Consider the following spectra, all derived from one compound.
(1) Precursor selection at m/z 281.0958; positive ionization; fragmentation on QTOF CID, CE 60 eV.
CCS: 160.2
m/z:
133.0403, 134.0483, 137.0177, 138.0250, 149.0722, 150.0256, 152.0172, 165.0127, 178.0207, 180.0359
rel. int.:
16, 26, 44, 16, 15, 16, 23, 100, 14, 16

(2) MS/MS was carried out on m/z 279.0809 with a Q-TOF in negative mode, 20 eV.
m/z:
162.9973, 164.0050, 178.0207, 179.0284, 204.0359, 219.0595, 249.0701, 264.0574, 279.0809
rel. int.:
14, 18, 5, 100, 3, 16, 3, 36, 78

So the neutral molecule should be 280.0885 from 281.0958 as [M+H]+, 280.0882 from 279.0809 as [M-H]-.
formula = C13H16N2O3S
fragments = from the [M+H]+ precursor, 180.0359 C8H8N2OS+, 165.0127 C7H5N2OS+, 138.0250 C6H6N2S+, 137.0177 C6H5N2S+, 134.0483 C7H6N2O+
smiles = COc1ccc2nc(SCC3COCOC3)[nH]c2c1
name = 2-{[(1,3-dioxan-5-yl)methyl]sulfanyl}-6-methoxy-1H-1,3-benzodiazole
